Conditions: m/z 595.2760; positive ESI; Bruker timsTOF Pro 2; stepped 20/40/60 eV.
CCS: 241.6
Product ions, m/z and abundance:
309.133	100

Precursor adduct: [2M+Na]+
What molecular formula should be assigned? C15H18N4O2
